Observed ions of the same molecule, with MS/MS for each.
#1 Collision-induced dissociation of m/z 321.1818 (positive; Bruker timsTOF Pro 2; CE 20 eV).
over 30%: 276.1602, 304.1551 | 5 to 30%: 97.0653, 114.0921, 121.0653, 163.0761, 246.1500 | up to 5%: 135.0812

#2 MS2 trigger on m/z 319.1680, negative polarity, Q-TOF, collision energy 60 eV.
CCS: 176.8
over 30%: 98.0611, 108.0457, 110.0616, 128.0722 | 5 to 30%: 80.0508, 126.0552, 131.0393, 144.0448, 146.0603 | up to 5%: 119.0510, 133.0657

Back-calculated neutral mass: 320.1745 from 321.1818 as [M+H]+, 320.1753 from 319.1680 as [M-H]-.
formula: C17H24N2O4
fragments: from the [M-H]- precursor, 128.0722 C6H10NO2-; 126.0552 C6H8NO2-; 110.0616 C6H8NO-; 108.0457 C6H6NO-; 98.0611 C5H8NO-
smiles: COc1ccccc1CCC(=O)NCC1(C(N)=O)CCOCC1
name: 4-{[3-(2-methoxyphenyl)propanamido]methyl}oxane-4-carboxamide
